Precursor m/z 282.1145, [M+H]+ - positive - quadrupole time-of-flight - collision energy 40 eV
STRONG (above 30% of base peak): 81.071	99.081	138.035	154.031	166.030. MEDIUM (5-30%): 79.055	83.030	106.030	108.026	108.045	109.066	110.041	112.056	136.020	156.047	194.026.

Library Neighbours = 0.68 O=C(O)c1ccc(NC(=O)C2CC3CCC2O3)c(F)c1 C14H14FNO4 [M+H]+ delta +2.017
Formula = C14H16FNO4
Groups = carboxylic acid, amide, benzene ring, aryl fluoride
Smiles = CC1CC(C)C(C(=O)Nc2cc(C(=O)O)ccc2F)O1
